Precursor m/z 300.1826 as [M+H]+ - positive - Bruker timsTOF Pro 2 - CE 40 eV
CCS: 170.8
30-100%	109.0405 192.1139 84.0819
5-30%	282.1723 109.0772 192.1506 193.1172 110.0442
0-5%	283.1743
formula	C16H21N5O
smiles	Cc1cccc(NCC2CCCN2C(=O)c2cn[nH]c2C)n1
